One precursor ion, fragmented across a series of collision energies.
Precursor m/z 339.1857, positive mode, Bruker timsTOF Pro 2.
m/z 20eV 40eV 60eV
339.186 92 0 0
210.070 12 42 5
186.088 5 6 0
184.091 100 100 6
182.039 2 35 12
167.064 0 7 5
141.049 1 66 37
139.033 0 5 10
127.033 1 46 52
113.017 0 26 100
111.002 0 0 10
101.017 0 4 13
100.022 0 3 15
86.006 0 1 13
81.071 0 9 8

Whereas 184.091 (C8H14N3S+) is the most intense fragment under gentle conditions, 113.017 (C4H5N2S+) prevails under harsh ones.
Precursor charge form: [M+H]+. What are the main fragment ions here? 210.070 C9H12N3OS+; 184.091 C8H14N3S+; 182.039 C7H8N3OS+; 141.049 C6H9N2S+; 127.033 C5H7N2S+; 113.017 C4H5N2S+; 111.002 C4H3N2S+; 101.017 C3H5N2S+. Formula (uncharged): C16H26N4O2S. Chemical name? N-(3-methoxy-2,2-dimethylcyclobutyl)-4-(1,3-thiazol-2-yl)-1,4-diazepane-1-carboxamide. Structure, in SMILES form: COC1CC(NC(=O)N2CCCN(c3nccs3)CC2)C1(C)C.
